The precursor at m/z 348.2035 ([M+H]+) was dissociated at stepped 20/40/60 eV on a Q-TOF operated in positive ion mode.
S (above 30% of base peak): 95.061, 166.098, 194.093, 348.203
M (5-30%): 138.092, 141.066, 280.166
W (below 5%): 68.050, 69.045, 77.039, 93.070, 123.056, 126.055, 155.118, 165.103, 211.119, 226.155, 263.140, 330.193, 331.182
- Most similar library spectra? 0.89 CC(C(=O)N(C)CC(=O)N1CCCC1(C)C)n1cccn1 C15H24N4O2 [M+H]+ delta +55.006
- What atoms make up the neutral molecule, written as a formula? C17H25N5O3
- Major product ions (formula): 194.093 C9H12N3O2+, 166.098 C8H12N3O+, 95.061 C5H7N2+
- Translate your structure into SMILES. CC(C(=O)N(C)CC(=O)NC1CCC(=O)NC1C1CC1)n1cccn1
- Structure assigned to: N-{[(2-cyclopropyl-6-oxopiperidin-3-yl)carbamoyl]methyl}-N-methyl-2-(1H-pyrazol-1-yl)propanamide
